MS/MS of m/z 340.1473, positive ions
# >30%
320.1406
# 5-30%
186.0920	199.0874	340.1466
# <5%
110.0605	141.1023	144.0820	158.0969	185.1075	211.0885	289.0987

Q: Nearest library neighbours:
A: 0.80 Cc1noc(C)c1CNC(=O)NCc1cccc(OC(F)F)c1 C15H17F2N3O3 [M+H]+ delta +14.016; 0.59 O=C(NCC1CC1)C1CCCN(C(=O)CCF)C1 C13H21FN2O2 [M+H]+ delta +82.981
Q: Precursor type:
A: [M+H]+
Q: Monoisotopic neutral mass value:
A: 339.1394
Q: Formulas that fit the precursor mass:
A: C16H19F2N3O3 (+1.7 ppm), C16H22ClF4N (+6.9 ppm), C11H22FN5O4S (+7.0 ppm); 48 CHNOPSFCl formulas within 10 ppm
Q: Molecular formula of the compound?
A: C16H19F2N3O3
Q: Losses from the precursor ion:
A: FH (hydrogen fluoride) to 320.1406
Q: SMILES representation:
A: Cc1noc(C)c1CN(C)C(=O)NCc1cccc(OC(F)F)c1
Q: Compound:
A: 1-{[3-(difluoromethoxy)phenyl]methyl}-3-[(3,5-dimethyl-1,2-oxazol-4-yl)methyl]-3-methylurea
Q: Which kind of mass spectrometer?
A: Bruker timsTOF Pro 2
Q: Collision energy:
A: 20 eV
Q: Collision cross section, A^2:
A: 166.5
